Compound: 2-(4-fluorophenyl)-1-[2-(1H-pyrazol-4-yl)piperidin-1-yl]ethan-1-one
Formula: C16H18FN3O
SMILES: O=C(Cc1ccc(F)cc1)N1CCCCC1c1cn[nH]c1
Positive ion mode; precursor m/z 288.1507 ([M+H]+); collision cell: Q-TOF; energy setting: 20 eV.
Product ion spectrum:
Masse 81.0449 Int. 3
Masse 84.0811 Int. 65
Masse 109.0451 Int. 8
Masse 123.0917 Int. 2
Masse 135.0921 Int. 61
Masse 152.1190 Int. 100
Masse 220.1138 Int. 45
Masse 288.1513 Int. 16
